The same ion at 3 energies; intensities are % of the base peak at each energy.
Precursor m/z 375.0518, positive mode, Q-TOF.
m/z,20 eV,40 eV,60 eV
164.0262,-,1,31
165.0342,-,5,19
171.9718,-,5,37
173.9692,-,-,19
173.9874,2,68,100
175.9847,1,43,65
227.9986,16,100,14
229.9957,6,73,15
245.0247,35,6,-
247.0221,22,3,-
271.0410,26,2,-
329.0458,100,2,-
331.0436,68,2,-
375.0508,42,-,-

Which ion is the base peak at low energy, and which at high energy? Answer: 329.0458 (C14H15Cl2N2O3+) and 173.9874 (C7H6Cl2N+), respectively.
{"adduct": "[M+H]+", "fragments": "329.0458 C14H15Cl2N2O3+; 271.0410 C12H13Cl2N2O+; 245.0247 C10H11Cl2N2O+; 227.9986 C10H8Cl2NO+; 173.9874 C7H6Cl2N+; 171.9718 C7H4Cl2N+; 164.0262 C9H7ClN+", "formula": "C15H16Cl2N2O5", "smiles": "COC(C)(C(=O)O)C(=O)NC1CCN(c2ccc(Cl)c(Cl)c2)C1=O"}
